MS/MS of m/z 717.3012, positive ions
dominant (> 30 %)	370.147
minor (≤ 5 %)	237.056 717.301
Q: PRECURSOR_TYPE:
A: [2M+Na]+
Q: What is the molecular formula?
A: C19H25NO3S
Q: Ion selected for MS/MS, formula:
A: C38H50N2NaO6S2+
Q: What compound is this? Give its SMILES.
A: COc1ccc(C(C)C)cc1S(=O)(=O)Nc1c(C)cc(C)cc1C
Q: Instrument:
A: Bruker timsTOF Pro 2
Q: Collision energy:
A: stepped 20/40/60 eV
Q: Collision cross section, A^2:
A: 260.0
